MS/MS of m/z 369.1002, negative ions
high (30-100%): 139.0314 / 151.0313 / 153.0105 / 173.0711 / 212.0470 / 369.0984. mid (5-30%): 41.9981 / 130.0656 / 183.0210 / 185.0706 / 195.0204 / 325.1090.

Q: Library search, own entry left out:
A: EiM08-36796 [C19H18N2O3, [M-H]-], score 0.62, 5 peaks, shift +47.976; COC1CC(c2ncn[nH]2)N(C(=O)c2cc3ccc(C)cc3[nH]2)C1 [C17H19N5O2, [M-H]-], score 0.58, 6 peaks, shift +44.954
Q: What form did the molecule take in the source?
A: [M-H]-
Q: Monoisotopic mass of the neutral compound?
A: 370.1084
Q: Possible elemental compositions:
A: C8H21F3N6O3S2 (+1.7 ppm), C18H21ClF2N2S (-2.0 ppm), C20H19ClN2O3 (-2.5 ppm); 66 CHNOPSFCl formulas within 5 ppm
Q: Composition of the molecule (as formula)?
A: C20H19ClN2O3
Q: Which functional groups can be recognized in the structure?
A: carboxylic acid; amide; benzene ring; indole; aryl chloride
Q: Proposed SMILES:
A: O=C(O)CC(CNC(=O)Cc1c[nH]c2ccccc12)c1ccc(Cl)cc1
Q: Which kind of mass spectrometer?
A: Orbitrap ID-X, MSn scans merged into one pseudo-MS2
Q: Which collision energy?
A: stepped or merged NCE 20/30/40/60
